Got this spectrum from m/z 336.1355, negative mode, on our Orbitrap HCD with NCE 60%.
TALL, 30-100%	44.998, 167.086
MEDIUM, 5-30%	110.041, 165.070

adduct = [M+HCOO]-
formula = C18H17N3O
fragments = 167.086 C13H11-; 165.070 C13H9-
rdbe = 12
smiles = Cn1cc(NC(=O)C(c2ccccc2)c2ccccc2)cn1
